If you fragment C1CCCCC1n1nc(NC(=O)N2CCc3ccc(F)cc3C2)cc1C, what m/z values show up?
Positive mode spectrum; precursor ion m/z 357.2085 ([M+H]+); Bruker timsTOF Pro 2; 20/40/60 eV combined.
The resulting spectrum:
117.058 2
123.061 7 C8H8F+
124.052 41 C5H6N3O+
132.082 3
135.062 5 C9H8F+
152.088 40 C9H11FN+
160.057 5 C10H7FN+
178.067 6 C10H9FNO+
206.130 21 C11H16N3O+
275.131 13 C14H16FN4O+
357.210 100 C20H26FN4O+
Ion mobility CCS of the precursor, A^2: 194.6
